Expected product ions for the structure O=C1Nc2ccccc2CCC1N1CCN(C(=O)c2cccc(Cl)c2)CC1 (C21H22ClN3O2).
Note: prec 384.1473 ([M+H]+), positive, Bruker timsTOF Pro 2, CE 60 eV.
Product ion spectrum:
m/e | 111.0004 | 138.9963 | 106.0662 | 132.0822 | 117.0581 | 75.0235 | 77.0392
I(rel) | 1.00 | 0.96 | 0.83 | 0.44 | 0.11 | 0.06 | 0.06
assignment | C6H4Cl+ | C7H4ClO+ | C7H8N+ | C9H10N+ | C8H7N+ | C6H3+ | C6H5+
